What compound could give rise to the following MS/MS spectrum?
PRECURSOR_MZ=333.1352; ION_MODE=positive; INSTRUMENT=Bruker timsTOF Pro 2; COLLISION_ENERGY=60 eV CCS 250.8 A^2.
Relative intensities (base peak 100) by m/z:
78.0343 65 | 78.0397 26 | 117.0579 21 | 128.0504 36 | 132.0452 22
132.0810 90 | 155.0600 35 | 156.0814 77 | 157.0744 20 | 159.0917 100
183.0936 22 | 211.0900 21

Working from [M+H]+: M = 333.1352 - 1.0073 = 332.1279 Da.
Of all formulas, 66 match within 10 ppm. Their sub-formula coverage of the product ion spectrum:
C16H17FN4O3 -1.6 ppm, 95%
C19H16N4O2 +1.8 ppm, 95%
C9H14F2N10O2 +3.0 ppm, 95%
C17H21N2O3P -3.2 ppm, 95%
C9H17FN10OS -3.7 ppm, 95%
Candidate C19H16N4O2 preferred (+1.8 ppm, RDBE 14); candidates such as C16H17FN4O3 achieve the same coverage only with more heteroatom kinds.
How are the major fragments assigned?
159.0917 C10H11N2+, loss of C9H6N2O2
155.0600 C10H7N2+, loss of C9H10N2O2
132.0810 C9H10N+, loss of C10H7N3O2
128.0504 C9H6N+, loss of C10H11N3O2
117.0579 C8H7N+, loss of C11H10N3O2
Rough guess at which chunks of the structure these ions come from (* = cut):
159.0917 *Nc1ccc2c(ccn2CC)c1
132.0810 *Cn1ccc2cc(*)ccc21
128.0504 *Cn1ccc2cc(*)ccc21
117.0579 *c1ccc2c(ccn2*)c1
Record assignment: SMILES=C(=O)(Nc1ccc2c(ccn2CC)c1)c1cnc2ccccn2c1=O; formula=C19H16N4O2
